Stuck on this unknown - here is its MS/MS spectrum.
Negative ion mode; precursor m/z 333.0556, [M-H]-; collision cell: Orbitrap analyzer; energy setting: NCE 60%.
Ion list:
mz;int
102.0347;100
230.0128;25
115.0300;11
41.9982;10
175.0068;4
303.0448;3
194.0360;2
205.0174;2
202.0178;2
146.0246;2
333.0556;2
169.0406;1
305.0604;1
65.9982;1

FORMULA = C18H11ClN4O
GROUPS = amide, nitrile, benzene ring, pyrimidine, aryl chloride
SMILES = N#Cc1ccc(C(=O)Nc2cnc(-c3cccc(Cl)c3)nc2)cc1
